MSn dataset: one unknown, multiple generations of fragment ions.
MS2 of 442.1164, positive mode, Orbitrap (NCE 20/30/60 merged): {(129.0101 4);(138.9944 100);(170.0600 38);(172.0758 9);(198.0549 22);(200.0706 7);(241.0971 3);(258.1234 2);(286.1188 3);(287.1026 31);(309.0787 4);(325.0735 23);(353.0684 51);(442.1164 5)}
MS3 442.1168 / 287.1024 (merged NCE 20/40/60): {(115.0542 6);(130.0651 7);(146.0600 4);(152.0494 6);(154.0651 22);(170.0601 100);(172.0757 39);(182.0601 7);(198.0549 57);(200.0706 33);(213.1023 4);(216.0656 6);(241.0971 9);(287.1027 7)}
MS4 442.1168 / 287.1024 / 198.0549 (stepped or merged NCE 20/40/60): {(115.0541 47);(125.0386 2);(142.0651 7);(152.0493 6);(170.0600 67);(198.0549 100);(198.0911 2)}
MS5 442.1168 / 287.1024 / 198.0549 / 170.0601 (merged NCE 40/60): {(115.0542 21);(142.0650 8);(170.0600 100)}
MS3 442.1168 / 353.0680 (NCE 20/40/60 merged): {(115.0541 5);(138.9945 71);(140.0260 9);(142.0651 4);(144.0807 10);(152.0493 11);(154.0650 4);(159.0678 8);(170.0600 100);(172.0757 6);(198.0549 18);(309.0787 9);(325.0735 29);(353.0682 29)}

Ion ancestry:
C22H21ClN3O5+, minus C7H6ClNO gives C15H15N2O4+, minus C3H7NO2 gives C12H8NO2+, minus CO gives C11H8NO+
C22H21ClN3O5+, minus C3H7NO2 gives C19H14ClN2O3+
{"adduct": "[M+H]+", "formula": "C22H20ClN3O5", "smiles": "CC(NC(=O)C(Cc1cc(=O)[nH]c2ccccc12)NC(=O)c1ccc(Cl)cc1)C(=O)O"}
